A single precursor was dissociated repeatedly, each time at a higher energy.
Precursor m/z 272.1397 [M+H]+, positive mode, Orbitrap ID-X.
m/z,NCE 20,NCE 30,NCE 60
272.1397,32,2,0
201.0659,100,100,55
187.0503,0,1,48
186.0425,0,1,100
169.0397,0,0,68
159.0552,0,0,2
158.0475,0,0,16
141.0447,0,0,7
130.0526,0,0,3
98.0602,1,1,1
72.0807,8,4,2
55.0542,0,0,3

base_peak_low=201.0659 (C11H9N2O2+); base_peak_high=186.0425 (C10H6N2O2+)
Annotate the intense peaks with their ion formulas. 201.0659 C11H9N2O2+; 187.0503 C10H7N2O2+; 186.0425 C10H6N2O2+; 169.0397 C10H5N2O+; 158.0475 C9H6N2O+
Molecular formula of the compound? C15H17N3O2
Structure, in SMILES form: COc1ccc2cc(NC(=O)N3CCCC3)ccc2n1
